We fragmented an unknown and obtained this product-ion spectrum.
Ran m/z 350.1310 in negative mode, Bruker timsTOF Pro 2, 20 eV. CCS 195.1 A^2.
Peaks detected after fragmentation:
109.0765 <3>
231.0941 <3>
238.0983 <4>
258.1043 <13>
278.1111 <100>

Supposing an [M-H]- ion, M works out to 350.1310 + 1.0073 = 351.1383 Da.
Tolerance 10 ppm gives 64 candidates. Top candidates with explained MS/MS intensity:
C11H21N5O8 -2.1 ppm, 100%
C23H17N3O +3.2 ppm, 100%
C17H19F2N3O3 -3.3 ppm, 100%
Fragment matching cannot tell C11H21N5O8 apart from C17H19F2N3O3; the correct formula is C17H19F2N3O3 (-3.3 ppm, RDBE 9).
Assigned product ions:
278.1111 C14H14F2N3O-, loss of C3H4O2
258.1043 C14H13FN3O-, loss of C3H5FO2
238.0983 C14H12N3O-, loss of C3H6F2O2
The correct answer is 3-{N-[(2,3-difluorophenyl)methyl]-1-[5-(propan-2-yl)-1H-pyrazol-3-yl]formamido}propanoic acid, C17H19F2N3O3, SMILES CC(C)c1cc(C(=O)N(CCC(=O)O)Cc2cccc(F)c2F)n[nH]1.
